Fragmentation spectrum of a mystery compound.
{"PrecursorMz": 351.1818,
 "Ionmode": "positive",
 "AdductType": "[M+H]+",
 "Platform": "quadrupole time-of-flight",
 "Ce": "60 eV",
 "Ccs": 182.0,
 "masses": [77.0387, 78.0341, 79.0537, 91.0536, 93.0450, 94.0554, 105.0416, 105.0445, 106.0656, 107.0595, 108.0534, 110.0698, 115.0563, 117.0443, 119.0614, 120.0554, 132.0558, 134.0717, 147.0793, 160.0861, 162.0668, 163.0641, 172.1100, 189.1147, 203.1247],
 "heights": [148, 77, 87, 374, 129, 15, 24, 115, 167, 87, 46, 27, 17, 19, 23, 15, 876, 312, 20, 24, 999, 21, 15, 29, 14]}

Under [M+H]+, neutral M equals 351.1818 - 1.0073 = 350.1745 Da.
Elemental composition C20H22N4O2 (+0.7 ppm, RDBE 12), picked from 47 formulas within 10 ppm.
So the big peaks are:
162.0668 C8H8N3O+, loss of C12H15NO
134.0717 C7H8N3+, loss of C13H15NO2
132.0558 C7H6N3+, loss of C13H17NO2
106.0656 C7H8N+, loss of C13H15N3O2
91.0536 C7H7+, loss of C13H16N4O2; benzyl/tropylium
Structural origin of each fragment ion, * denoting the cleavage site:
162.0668 *C(=O)c1cnc2n[nH]c(C)c2c1
134.0717 *c1cnc2n[nH]c(C)c2c1
132.0558 *c1cnc2n[nH]c(C)c2c1
91.0536 *Cc1ccccc1
Spectrum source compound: Cc1[nH]nc2ncc(C(=O)N3CCC(OCc4ccccc4)CC3)cc12, C20H22N4O2.
